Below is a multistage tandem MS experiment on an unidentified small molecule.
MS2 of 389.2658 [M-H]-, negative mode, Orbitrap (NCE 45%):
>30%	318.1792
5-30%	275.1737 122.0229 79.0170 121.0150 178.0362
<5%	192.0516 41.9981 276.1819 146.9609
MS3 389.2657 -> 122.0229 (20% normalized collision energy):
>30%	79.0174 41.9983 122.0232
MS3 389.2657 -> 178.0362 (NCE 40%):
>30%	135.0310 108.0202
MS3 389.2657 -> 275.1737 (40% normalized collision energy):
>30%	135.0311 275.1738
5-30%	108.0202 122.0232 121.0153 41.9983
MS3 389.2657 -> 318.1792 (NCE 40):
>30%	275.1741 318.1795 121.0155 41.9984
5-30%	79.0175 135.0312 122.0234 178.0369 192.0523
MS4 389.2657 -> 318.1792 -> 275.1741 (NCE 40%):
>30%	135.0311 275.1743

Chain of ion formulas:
C20H33N6O2- -(C14H29N)-> C6H4N5O2-
C20H33N6O2- -(C6H12NO)-> C14H21N5O-
C20H33N6O2- -(C5H11)-> C15H22N6O2- -(CHNO)-> C14H21N5O-
Question: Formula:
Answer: C20H34N6O2
Question: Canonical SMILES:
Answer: CCCC(C)Oc1nc(N)c2[nH]c(=O)n(CCCCCN3CCCCC3)c2n1
